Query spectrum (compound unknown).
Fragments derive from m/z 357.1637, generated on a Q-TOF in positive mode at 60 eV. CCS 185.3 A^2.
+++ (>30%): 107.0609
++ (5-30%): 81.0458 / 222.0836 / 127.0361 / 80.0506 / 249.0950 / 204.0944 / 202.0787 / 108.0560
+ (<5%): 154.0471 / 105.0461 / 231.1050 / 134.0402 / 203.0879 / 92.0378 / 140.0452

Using [M+H]+, the arithmetic 357.1637 - 1.0073 gives 356.1564 Da for M.
We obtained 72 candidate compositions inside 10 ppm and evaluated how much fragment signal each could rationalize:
C13H24N8S2 -0.3 ppm, 94%
C18H18F2N6 +0.9 ppm, 100%
C12H20N8O5 +2.1 ppm, 94%
C15H19F3N6O -2.3 ppm, 100%
C10H22F2N8O2S +2.7 ppm, 97%
Coverage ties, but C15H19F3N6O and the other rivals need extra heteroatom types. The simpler C18H18F2N6 is right (+0.9 ppm; RDBE 12).
MS2 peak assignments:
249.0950 C12H11F2N4+, loss of C6H8N2
222.0836 C11H10F2N3+, loss of C7H9N3
204.0944 C11H11FN3+, loss of C7H8FN3
202.0787 C11H9FN3+, loss of C7H10FN3
127.0361 C7H5F2+, loss of C11H14N6
108.0560 C5H6N3+, loss of C13H13F2N3
107.0609 C6H7N2+, loss of C12H12F2N4
105.0461 C6H5N2+, loss of C12H14F2N4
81.0458 C4H5N2+, loss of C14H14F2N4
Suggested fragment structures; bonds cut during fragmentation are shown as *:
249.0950 *N1CCn2c(Cc3cccc(F)c3F)nnc2C1
127.0361 *Cc1cccc(F)c1F
107.0609 *Cc1cnn(C=C)c1
105.0461 *Cc1cnn(C=C)c1
The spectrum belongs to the C18H18F2N6 compound C=Cn1cc(CN2CCn3c(Cc4cccc(F)c4F)nnc3C2)cn1.
